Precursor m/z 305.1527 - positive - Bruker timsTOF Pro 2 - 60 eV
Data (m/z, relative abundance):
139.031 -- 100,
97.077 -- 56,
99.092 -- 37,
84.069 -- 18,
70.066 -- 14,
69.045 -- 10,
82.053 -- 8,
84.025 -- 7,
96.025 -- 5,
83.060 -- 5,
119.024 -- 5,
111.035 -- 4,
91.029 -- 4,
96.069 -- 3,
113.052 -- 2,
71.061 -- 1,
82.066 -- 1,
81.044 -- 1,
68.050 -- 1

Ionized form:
[M+H]+
Based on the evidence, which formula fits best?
C14H17FN6O
Q: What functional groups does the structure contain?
tertiary amine, urea, pyridine, piperazine, imidazole, aryl fluoride
SMILES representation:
c1cncc(F)c1NC(=O)N1CCN(C)C(c2ncc[nH]2)C1
Compound:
N-(3-fluoropyridin-4-yl)-3-(1H-imidazol-2-yl)-4-methylpiperazine-1-carboxamide
